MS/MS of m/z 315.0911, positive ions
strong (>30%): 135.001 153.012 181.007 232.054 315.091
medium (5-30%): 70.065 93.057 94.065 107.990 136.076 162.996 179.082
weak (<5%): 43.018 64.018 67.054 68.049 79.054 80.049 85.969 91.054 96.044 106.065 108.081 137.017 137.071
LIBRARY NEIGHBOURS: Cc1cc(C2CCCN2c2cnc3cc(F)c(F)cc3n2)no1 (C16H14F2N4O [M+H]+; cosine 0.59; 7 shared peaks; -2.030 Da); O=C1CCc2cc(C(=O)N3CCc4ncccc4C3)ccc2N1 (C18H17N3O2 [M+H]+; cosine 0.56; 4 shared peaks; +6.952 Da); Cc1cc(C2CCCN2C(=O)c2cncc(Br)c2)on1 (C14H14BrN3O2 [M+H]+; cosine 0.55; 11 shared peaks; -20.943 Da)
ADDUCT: [M+H]+
NEUTRAL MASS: 314.0837
CANDIDATE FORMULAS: C9H13F3N4O5 (+0.1 ppm), C15H14N4O2S (+0.2 ppm), C8H17ClFN6O2P (+4.8 ppm); 29 CHNOPSFCl formulas within 5 ppm
FORMULA: C15H14N4O2S
SMILES: Cc1cc(C2CCCN2C(=O)c2nc3cccnc3s2)no1
INSTRUMENT: Orbitrap ID-X, MSn scans merged into one pseudo-MS2
COLLISION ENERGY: NCE 15/20/30/40/60 merged
